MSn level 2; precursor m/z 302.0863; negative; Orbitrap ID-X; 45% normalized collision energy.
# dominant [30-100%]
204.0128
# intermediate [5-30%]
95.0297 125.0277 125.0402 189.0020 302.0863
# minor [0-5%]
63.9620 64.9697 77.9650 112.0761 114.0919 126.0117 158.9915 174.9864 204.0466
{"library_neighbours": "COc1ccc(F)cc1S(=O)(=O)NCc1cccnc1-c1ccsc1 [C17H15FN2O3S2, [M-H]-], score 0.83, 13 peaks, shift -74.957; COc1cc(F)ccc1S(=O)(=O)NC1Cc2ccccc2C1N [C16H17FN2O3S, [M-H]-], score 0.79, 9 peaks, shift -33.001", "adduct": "[M-H]-", "candidate_formulas": "C9H17N7OS2 (-0.1 ppm), C11H20F3NOS2 (-0.9 ppm), C8H19ClFN5O2S (+1.2 ppm), C13H18FNO4S (-1.6 ppm); 18 CHNOPSFCl formulas within 5 ppm", "formula": "C13H18FNO4S", "fragments": "95.0297 C6H4F-", "smiles": "COc1ccc(F)cc1S(=O)(=O)NCC1(O)CCCC1"}
